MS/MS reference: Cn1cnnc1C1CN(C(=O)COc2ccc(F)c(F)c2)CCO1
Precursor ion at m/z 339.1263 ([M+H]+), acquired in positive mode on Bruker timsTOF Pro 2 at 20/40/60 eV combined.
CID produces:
m/z:
339.1264,112.0513,209.1041,256.0784,84.0562,110.0720,99.0680,113.0203
Relative:
999,221,116,85,72,49,47,45
label:
C15H17F2N4O3+,-,-,C12H12F2NO3+,C3H6N3+,-,-,C6H3F2+
